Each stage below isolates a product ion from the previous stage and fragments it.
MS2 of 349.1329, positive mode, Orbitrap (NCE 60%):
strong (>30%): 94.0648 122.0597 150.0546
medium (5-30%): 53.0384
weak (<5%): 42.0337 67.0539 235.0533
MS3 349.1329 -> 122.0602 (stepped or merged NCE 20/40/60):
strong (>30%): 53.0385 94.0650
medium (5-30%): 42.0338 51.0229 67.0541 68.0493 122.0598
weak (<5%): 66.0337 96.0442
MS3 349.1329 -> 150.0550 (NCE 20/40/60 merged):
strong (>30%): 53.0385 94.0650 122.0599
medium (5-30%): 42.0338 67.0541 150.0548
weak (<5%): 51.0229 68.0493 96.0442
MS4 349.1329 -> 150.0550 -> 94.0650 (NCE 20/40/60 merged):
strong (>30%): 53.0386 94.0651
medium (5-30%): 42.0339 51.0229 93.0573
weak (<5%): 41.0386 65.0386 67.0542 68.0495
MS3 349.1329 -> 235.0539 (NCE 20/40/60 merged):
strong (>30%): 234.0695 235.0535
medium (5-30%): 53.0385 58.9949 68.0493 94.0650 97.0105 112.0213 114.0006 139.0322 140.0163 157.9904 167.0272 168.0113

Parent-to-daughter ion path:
C16H21N4O3S+ -(C9H13N3O2S)-> C7H8NO+
C16H21N4O3S+ -(C8H13N3OS)-> C8H8NO2+ -(C2O2)-> C6H8N+
What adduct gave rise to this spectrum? [M+H]+. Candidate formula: C16H20N4O3S. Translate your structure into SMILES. Cc1nc(C2CC2)oc1C(=O)Nc1nc(CN2CCOCC2)cs1.
